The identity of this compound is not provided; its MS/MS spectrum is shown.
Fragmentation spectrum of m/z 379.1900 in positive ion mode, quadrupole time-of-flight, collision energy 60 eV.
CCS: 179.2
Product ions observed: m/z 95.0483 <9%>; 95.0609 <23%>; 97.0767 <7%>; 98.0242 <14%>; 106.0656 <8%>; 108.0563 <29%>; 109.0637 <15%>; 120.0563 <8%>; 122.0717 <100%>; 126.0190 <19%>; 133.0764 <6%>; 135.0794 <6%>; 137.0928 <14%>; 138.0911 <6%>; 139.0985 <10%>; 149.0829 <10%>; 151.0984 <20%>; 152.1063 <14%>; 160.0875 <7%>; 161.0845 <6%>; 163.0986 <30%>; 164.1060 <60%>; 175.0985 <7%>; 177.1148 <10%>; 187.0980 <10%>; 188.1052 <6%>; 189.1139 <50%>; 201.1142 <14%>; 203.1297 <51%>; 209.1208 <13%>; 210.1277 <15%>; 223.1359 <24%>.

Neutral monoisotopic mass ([M+H]+): 379.1900 - 1.0073 = 378.1827 Da
Taking C17H23FN6O3 from the 79 candidates at 10 ppm (+3.1 ppm error, RDBE 9).
Reading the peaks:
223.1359 C11H16FN4+, loss of C6H8N2O3
209.1208 C10H14FN4+, loss of C7H10N2O3
189.1139 C10H13N4+, loss of C7H11FN2O3
187.0980 C10H11N4+, loss of C7H13FN2O3
151.0984 C7H11N4+, loss of C10H13FN2O3
126.0190 C5H4NO3+, loss of C12H20FN5
122.0717 C6H8N3+, loss of C11H16FN3O3
98.0242 C4H4NO2+, loss of C13H20FN5O
95.0609 C5H7N2+, loss of C12H17FN4O3
Compound: n1c(N2CC(F)CC2CN(C)C(=O)c2cc(OC)no2)ccnc1N(C)C; Formula: C17H23FN6O3
